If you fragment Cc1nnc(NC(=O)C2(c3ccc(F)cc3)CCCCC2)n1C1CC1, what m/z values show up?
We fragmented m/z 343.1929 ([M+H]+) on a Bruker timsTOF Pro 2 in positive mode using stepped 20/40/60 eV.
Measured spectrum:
strong (>30%): 109.046 343.193
medium (5-30%): 139.099 177.108
weak (<5%): 81.070 83.029 135.061
Collision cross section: 179.7
